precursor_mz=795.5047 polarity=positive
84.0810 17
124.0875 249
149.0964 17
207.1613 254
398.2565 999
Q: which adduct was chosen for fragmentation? [2M+H]+. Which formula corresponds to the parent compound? C22H31N5O2. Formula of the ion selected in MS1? C44H63N10O4+. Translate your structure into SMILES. C(=O)(NCc1ccc(OCCC)cc1)N1CCCCC1c1nnc2n1CCCC2. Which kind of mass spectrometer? Bruker timsTOF Pro 2. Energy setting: 20/40/60 eV combined. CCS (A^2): 280.8.
